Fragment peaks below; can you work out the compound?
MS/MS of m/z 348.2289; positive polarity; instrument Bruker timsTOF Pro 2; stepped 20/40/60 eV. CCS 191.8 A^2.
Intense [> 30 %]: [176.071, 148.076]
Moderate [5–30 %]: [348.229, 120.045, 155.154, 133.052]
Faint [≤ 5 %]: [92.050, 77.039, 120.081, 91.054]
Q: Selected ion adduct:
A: [M+H]+
Q: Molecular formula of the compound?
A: C19H29N3O3
Q: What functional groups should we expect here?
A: amide, alcohol, tertiary amine, aniline nitrogen, benzene ring, piperazine
Q: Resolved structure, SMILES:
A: CC1CN(CC(C)(C)O)CCN1C(=O)c1ccc2c(c1)N(C)CCO2
